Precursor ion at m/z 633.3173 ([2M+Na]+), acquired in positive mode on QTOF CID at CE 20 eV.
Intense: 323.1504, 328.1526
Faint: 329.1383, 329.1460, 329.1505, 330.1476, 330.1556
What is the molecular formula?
C17H23NO4
Precursor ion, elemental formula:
C34H46N2NaO8+
